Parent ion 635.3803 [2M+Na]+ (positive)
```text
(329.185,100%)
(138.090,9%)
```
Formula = C17H26N2O3
Fragments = 329.185 C17H26N2NaO3+; 138.090 C6H13NNaO+
Rdbe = 6
Groups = alcohol, methoxy, urea, benzene ring, pyrrolidine
Smiles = COc1cccc(CC(C)NC(=O)N2CCC(C)C2CO)c1
Instrument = Bruker timsTOF Pro 2
Collision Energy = stepped 20/40/60 eV
Ccs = 244.6
